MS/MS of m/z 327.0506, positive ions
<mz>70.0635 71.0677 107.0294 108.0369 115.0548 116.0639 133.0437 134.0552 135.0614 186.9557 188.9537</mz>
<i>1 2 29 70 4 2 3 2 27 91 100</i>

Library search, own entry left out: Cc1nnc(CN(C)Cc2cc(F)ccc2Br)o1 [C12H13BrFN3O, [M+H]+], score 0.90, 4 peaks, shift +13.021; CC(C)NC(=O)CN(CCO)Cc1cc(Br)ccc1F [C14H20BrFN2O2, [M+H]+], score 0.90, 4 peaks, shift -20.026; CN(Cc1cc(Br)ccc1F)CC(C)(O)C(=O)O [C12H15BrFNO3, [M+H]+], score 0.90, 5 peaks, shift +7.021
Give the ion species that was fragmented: [M+H]+
Neutral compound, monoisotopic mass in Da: 326.0430
State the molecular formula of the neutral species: C14H16BrFN2O
Major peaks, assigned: 186.9557 C7H5BrF+; 108.0369 C7H5F+; 107.0294 C7H4F+
Which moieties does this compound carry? amide, nitrile, benzene ring, aryl fluoride, aryl bromide
Output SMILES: CC(C)(C#N)C(=O)NCCCc1ccc(Br)cc1F
Which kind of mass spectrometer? Bruker timsTOF Pro 2
Energy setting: 60 eV
CCS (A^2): 164.3
